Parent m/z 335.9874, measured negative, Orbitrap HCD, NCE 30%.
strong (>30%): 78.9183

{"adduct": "[M-H]-", "formula": "C14H12BrNO4", "fragments": "78.9183 Br-", "smiles": "O=C(CCc1ccco1)Nc1cc(Br)cc(C(=O)O)c1"}
